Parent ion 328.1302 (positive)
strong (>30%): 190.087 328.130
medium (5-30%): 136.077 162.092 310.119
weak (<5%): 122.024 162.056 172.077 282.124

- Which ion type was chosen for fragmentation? [M+H]+
- Monoisotopic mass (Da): 327.1219
- Elemental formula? C17H17N3O4
- What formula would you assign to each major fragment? 310.119 C17H16N3O3+; 190.087 C11H12NO2+; 162.092 C10H12NO+; 136.077 C8H10NO+
- Identify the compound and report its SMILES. COc1ccccc1N1CCC(NC(=O)c2cc[nH]c(=O)c2)C1=O
- Which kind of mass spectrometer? Bruker timsTOF Pro 2
- Energy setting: 20 eV
